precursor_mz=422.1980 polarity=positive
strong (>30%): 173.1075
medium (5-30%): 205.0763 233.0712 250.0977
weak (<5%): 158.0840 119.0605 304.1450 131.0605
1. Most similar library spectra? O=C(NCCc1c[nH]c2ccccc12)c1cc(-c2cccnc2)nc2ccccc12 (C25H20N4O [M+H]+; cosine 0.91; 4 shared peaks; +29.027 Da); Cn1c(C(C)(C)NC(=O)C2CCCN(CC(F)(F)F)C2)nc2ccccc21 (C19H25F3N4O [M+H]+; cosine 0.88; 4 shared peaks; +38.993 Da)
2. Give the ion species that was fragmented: [M+H]+
3. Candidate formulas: C26H23N5O (+1.1 ppm), C26H31NS2 (+2.2 ppm), C17H29ClFN5O4 (+3.6 ppm), C11H27F3N9O3P (-4.6 ppm); 59 CHNOPSFCl formulas within 5 ppm
4. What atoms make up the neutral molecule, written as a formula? C26H23N5O
5. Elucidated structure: CC(C)C(NC(=O)c1cc(-c2cccnc2)nc2ccccc12)c1nc2ccccc2[nH]1
6. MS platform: Orbitrap ID-X
7. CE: NCE 45
